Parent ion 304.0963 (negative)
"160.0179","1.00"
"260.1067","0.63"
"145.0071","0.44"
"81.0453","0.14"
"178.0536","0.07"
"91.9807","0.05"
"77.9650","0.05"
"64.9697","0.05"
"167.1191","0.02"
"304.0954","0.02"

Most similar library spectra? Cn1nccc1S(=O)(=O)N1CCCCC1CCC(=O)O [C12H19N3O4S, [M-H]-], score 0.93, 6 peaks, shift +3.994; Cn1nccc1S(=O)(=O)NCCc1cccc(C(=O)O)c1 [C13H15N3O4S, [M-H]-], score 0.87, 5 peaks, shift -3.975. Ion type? [M-H]-. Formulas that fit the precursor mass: C8H17F2N3O7 (+0.4 ppm), C9H16ClF4N5 (+1.8 ppm), C13H20ClNO5 (+1.9 ppm), C11H19N3O5S (-3.2 ppm), C7H15F4N7S (-3.3 ppm); 27 CHNOPSFCl formulas within 5 ppm. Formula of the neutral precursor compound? C11H19N3O5S. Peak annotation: 260.1067 C10H18N3O3S-; 178.0536 C6H12NO3S-; 160.0179 C4H6N3O2S-; 145.0071 C4H5N2O2S-; 81.0453 C4H5N2-. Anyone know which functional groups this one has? carboxylic acid, alcohol, sulfonamide, pyrazole. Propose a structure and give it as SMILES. CC(C)C(C)(O)CNS(=O)(=O)c1cnn(CC(=O)O)c1. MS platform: Orbitrap ID-X. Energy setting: NCE 30.
